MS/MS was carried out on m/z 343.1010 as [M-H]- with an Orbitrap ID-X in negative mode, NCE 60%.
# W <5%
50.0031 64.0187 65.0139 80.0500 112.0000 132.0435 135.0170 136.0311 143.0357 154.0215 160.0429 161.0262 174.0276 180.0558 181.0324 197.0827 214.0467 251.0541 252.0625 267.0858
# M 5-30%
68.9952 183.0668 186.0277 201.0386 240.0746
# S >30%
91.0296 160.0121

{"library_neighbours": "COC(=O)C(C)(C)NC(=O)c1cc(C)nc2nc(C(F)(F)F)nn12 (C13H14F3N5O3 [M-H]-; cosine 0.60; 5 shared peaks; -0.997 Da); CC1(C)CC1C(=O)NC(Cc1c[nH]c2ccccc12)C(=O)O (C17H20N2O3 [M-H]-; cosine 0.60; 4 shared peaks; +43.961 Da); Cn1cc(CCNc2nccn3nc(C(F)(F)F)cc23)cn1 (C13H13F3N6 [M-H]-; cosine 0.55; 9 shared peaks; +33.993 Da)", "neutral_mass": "344.1096", "formula": "C14H15F3N4O3", "groups": "carboxylic acid; methoxy; pyrrolidine; pyrazole; trifluoromethyl", "smiles": "COCC1(C(=O)O)CCN(c2nccn3nc(C(F)(F)F)cc23)C1"}
